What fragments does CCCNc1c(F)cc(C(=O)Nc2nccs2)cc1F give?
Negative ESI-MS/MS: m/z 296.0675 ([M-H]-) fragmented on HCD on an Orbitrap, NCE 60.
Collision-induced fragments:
41.9981(9)[CNO-] 65.0142(4) 97.9941(33)[C3H2N2S-] 152.0189(6)[C7H2F2N2-] 195.0250(100) 238.0800(37)
